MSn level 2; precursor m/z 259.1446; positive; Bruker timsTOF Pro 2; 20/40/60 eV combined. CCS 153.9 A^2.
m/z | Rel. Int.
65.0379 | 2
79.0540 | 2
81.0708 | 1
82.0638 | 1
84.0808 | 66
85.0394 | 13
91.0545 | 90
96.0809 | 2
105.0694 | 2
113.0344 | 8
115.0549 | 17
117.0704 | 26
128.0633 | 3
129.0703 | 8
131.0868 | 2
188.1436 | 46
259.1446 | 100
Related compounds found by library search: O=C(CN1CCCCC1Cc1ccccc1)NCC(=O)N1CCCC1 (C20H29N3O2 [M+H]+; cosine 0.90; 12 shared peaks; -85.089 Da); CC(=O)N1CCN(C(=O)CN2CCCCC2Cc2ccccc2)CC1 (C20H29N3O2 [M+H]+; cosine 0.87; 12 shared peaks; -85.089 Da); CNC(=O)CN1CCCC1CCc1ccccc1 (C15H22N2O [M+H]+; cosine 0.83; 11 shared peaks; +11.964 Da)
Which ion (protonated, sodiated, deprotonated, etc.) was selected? [M+H-NH3]+
Which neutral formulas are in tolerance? C15H21N3O2 (+1.8 ppm), C12H22FN3O3 (-2.4 ppm), C13H26NO3P (-4.2 ppm), C14H26ClNO2 (-4.8 ppm), C10H22ClN7 (+4.9 ppm); 8 CHNOPSFCl formulas within 10 ppm
Give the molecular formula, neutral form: C15H21N3O2
State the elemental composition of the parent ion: C15H19N2O2+
Best-matching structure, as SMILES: NC(=O)NC(=O)CN1CCCC1CCc1ccccc1
Give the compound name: {2-[2-(2-phenylethyl)pyrrolidin-1-yl]acetyl}urea
